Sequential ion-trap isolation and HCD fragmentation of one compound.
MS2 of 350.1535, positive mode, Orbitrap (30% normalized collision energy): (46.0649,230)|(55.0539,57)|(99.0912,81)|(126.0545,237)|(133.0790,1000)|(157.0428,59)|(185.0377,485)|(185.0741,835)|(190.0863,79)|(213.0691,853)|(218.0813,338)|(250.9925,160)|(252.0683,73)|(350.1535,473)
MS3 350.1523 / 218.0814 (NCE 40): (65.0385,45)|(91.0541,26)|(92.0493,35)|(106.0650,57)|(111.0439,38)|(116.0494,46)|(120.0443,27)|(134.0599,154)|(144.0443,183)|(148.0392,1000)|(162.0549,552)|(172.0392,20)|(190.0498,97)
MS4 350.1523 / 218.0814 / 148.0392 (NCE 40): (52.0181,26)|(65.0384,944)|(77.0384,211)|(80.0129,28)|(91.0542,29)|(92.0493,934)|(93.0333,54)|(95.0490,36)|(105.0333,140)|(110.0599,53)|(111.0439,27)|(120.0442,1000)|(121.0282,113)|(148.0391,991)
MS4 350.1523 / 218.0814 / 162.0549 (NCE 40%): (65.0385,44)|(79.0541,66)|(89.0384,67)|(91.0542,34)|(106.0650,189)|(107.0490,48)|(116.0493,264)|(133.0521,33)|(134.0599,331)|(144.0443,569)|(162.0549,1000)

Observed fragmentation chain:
C17H24N3O3S+, minus C5H12N2S gives C12H12NO3+, minus C4H6O gives C8H6NO2+
C17H24N3O3S+, minus C5H12N2S gives C12H12NO3+, minus C3H4O gives C9H8NO2+
ADDUCT	[M+H]+
FORMULA	C17H23N3O3S
SMILES	C1(C(=O)Nc2cccc(OCC)c2)CC(=O)N(CC)C(=NCC)S1
NAME	N-(3-ethoxyphenyl)-3-ethyl-2-(ethylimino)-4-oxo-1,3-thiazinane-6-carboxamide
